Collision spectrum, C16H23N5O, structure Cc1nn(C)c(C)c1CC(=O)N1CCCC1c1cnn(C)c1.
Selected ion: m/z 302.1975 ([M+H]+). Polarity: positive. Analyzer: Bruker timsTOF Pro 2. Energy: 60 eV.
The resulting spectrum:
68.0498/3 <C4H6N+>,77.0387/3,80.0496/2 <C5H6N+>,82.0653/21 <C5H8N+>,92.0494/2 <C6H6N+>,93.0573/5 <C6H7N+>,94.0650/7 <C6H8N+>,95.0605/12 <C5H7N2+>,106.0653/2 <C7H8N+>,108.0810/3 <C7H10N+>,109.0761/5 <C6H9N2+>,119.0602/3 <C7H7N2+>,120.0677/2 <C7H8N2+>,123.0920/100 <C7H11N2+>,133.0766/2 <C8H9N2+>,135.0919/2 <C8H11N2+>,151.0867/4 <C8H11N2O+>
